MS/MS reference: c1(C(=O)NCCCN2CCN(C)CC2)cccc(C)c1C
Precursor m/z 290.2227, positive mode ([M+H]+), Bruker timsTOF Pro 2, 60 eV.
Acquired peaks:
(77.0389,20)
(79.0545,23)
(103.0547,16)
(105.0703,100)
(133.0653,50)
Collision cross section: 172.4
